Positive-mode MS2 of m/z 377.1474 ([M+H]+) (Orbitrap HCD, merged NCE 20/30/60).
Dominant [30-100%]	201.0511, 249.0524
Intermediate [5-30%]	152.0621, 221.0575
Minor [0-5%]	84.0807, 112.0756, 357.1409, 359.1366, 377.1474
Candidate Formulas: C12H21ClF4N6O (-0.1 ppm), C15H25FN4O2S2 (-0.5 ppm), C20H19F3N2O2 (+0.7 ppm), C15H22F6N2S (-1.8 ppm), C19H30Cl2OS (+1.8 ppm); 57 CHNOPSFCl formulas within 5 ppm
Formula: C20H19F3N2O2
Fragments: 359.1366 C20H18F3N2O+, 249.0524 C14H8F3O+, 221.0575 C13H8F3+, 201.0511 C13H7F2+, 152.0621 C12H8+, 112.0756 C6H10NO+, 84.0807 C5H10N+
Neutral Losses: H2O (water) to 359.1366
Smiles: O=C(NC1CCCCNC1=O)c1ccccc1-c1ccc(C(F)(F)F)cc1
